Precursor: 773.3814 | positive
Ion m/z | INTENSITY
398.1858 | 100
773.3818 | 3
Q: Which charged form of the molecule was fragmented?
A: [2M+Na]+
Q: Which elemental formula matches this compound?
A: C20H26FN3O3
Q: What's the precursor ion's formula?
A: C40H52F2N6NaO6+
Q: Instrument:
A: Bruker timsTOF Pro 2
Q: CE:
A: 20/40/60 eV combined
Q: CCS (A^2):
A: 281.3
